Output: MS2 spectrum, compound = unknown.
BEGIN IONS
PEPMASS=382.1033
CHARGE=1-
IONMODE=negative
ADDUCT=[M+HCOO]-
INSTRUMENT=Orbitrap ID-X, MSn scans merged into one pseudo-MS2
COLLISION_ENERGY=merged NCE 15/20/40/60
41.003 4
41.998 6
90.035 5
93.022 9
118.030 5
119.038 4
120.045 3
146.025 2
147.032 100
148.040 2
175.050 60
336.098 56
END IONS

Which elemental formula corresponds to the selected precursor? C19H16N3O6-
Note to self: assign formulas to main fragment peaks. 336.098 C18H14N3O4-; 175.050 C9H7N2O2-; 147.032 C8H5NO2-; 93.022 C5H3NO-; 41.998 CNO-
Peak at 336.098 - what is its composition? C18H14N3O4-
Are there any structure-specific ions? 41.998 = cyanate
From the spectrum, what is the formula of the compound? C18H15N3O4
Degrees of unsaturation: 13
Which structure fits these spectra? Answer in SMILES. CC(=O)c1cccc(NC(=O)Cn2nc(-c3ccco3)ccc2=O)c1
